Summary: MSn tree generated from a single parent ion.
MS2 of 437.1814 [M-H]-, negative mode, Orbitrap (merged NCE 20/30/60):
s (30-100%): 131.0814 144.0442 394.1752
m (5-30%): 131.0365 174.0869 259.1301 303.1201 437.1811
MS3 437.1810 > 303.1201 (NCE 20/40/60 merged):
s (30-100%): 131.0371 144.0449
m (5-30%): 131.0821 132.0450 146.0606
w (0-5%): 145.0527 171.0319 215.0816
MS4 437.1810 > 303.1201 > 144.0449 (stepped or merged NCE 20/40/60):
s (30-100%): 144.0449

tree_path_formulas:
C23H25N4O5- -(C8H8NO)-> C15H17N3O4- -(C6H11N2O3)-> C9H6NO-
{"formula": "C23H26N4O5", "smiles": "n1(CC(=O)NC(CCCNC(N)=O)C(=O)O)ccc2cc(OCc3ccccc3)ccc21", "name": "EiM08-11065"}
